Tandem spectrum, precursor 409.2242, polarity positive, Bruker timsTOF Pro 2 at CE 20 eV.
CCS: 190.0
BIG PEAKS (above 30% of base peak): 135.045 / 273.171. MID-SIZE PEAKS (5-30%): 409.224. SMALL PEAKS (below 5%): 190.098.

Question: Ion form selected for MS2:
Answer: [M+H]+
Question: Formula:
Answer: C23H28N4O3
Question: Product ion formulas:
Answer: 273.171 C15H21N4O+, 135.045 C8H7O2+
Question: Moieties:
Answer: amide, benzene ring, piperidine, pyrimidine
Question: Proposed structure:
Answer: O=C(C1CCN(c2ncccn2)CC1)N(Cc1ccc2c(c1)OCO2)C1CCCC1
